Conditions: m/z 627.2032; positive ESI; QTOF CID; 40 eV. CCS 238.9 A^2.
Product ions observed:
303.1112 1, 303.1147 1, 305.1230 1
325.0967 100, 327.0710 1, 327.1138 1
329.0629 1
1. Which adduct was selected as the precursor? [2M+Na]+
2. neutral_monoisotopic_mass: 302.1067
3. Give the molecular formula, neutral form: C16H15FN2O3
4. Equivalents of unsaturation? 10
